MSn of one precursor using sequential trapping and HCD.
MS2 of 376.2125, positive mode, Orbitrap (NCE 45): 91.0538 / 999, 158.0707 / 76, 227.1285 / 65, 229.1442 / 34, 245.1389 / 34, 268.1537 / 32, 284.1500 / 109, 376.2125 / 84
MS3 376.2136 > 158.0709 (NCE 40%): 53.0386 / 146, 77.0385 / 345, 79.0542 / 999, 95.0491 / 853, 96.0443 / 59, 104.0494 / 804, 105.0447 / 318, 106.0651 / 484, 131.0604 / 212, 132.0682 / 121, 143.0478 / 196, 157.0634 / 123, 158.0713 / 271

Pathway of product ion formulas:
C22H26N5O+ -(C13H18N2O)-> C9H8N3+
Adduct: [M+H]+
Formula: C22H25N5O
Smiles: Cc1cc(C)c2c(N3CCCC3)nc(C(=O)N(C)Cc3ccccc3)nc2n1
Name: N-BENZYL-N,5,7-TRIMETHYL-4-(PYRROLIDIN-1-YL)PYRIDO[2,3-D]PYRIMIDINE-2-CARBOXAMIDE
